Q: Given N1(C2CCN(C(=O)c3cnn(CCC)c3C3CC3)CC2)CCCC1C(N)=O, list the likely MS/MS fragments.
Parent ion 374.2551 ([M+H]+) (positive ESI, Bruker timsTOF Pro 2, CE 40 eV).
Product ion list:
- BIG PEAKS (> 30 %): 149.1078	177.1027
- MID-SIZE PEAKS (5–30 %): 80.0497	107.0605	110.0964	135.0558
Collision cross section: 197.4
